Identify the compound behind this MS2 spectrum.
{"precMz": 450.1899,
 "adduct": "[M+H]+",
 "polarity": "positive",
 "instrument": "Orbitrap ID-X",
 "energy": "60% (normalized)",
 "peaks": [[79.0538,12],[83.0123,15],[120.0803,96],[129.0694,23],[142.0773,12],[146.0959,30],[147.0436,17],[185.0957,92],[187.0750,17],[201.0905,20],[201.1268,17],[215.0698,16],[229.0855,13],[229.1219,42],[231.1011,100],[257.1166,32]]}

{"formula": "C26H27NO6", "groups": "carboxylic acid, amide, benzene ring", "smiles": "Cc1c(OC(C)C(=O)NC(Cc2ccccc2)C(=O)O)ccc2c3c(c(=O)oc12)CCCC3"}
